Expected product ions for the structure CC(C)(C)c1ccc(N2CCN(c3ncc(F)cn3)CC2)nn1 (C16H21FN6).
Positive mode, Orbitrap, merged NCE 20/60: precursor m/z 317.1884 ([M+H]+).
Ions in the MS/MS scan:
Product m/z	Intensity
57.0696	3.1
122.0709	2.3
140.0615	18.0
148.0866	8.3
162.1023	4.3
163.1101	23.1
166.0772	4.5
178.1337	28.0
317.1883	100.0
